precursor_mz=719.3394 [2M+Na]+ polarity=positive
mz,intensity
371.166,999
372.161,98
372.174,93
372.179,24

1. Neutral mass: 348.1762
2. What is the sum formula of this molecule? C18H22F2N4O
3. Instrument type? Bruker timsTOF Pro 2
4. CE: 20 eV
5. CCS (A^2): 249.1
